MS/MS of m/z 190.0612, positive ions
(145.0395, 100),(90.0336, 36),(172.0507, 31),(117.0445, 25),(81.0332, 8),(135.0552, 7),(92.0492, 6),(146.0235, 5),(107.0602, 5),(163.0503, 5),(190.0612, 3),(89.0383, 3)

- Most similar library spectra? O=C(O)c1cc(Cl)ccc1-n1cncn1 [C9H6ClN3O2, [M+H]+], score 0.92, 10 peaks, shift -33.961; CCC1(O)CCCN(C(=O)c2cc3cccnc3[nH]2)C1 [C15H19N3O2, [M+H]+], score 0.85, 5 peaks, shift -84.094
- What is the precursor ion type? [M+H]+
- How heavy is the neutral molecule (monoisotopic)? 189.0538
- Formula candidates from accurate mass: C9H7N3O2 (+0.5 ppm), C6H11ClF3N (+3.8 ppm), C4H10F3N3S (-4.4 ppm)
- Empirical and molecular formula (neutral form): C9H7N3O2
- Peak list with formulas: 172.0507 C9H6N3O+, 89.0383 C7H5+
- What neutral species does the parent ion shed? H2O (water) to 172.0507
- Does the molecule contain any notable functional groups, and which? carboxylic acid; benzene ring
- SMILES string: O=C(O)c1ccccc1-n1cncn1
- Instrument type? Orbitrap ID-X
- CE: 45% (normalized)
